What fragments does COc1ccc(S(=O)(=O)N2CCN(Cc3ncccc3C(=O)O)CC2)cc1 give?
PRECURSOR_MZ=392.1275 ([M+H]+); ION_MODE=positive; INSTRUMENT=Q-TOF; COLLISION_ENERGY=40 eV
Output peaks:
over 30%: 85.077 [C4H9N2+] / 137.048 [C7H7NO2+] / 269.097 [C12H17N2O3S+] / 179.082 [C9H11N2O2+] / 93.058 [C6H7N+] / 191.082 [C10H11N2O2+] / 136.040 [C7H6NO2+] / 165.066 [C8H9N2O2+]
CCS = 193.3
